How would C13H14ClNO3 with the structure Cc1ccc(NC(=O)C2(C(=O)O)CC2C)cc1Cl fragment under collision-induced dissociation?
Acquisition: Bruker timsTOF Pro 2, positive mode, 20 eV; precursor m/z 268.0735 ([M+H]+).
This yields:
(81.0343 13)
(83.0498 9)
(99.0084 3)
(109.0286 100)
(127.0395 41)
(142.0422 73)
(200.0710 6)
(214.0863 12)
(215.0941 12)
(222.0326 14)
(232.0529 10)
(250.0630 89)
(268.0742 4)
CCS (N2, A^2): 161.9
